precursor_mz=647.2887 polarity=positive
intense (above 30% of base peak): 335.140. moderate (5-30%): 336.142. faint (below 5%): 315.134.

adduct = [2M+Na]+
formula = C16H17FN6
fragments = 335.140 C16H17FN6Na+
instrument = Bruker timsTOF Pro 2
collision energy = 40 eV
ccs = 250.0
